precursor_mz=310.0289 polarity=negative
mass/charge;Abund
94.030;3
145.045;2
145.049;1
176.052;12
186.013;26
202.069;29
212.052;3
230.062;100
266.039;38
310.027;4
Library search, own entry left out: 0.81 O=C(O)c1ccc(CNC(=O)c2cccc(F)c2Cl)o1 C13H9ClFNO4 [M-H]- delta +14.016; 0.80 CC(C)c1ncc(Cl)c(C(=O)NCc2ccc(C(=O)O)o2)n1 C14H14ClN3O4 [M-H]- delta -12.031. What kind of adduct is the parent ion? [M-H]-. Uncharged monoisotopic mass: 311.0361. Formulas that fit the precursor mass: C14H11ClFNO4 (+0.4 ppm), C9H14ClF4NO2S (-2.6 ppm), C10H9F4N3O2S (+3.3 ppm), C7H13F4N3O2S2 (-7.6 ppm), C15H9F4NS (-9.7 ppm); 74 CHNOPSFCl formulas within 10 ppm. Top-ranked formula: C14H11ClFNO4. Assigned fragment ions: 266.039 C13H10ClFNO2-, 230.062 C13H9FNO2-, 202.069 C12H9FNO-. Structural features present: carboxylic acid, amide, benzene ring, furan, aryl fluoride, aryl chloride. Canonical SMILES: Cc1cc(C(=O)NCc2ccc(C(=O)O)o2)c(Cl)cc1F. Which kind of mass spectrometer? Bruker timsTOF Pro 2. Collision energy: 20/40/60 eV combined. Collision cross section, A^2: 167.9.
